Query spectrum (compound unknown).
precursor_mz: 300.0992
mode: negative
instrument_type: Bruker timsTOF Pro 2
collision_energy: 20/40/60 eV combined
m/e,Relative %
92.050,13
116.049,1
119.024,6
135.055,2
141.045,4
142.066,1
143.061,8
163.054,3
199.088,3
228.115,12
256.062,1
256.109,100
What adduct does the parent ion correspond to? [M-H]-. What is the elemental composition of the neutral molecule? C15H15N3O4. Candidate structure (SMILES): c1cccc(-n2nc(C(=O)O)cc2C(=O)N2CCOCC2)c1.
